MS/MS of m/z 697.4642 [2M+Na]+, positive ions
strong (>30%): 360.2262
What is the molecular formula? C18H31N3O3. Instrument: Bruker timsTOF Pro 2. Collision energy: 40 eV. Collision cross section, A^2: 260.8.
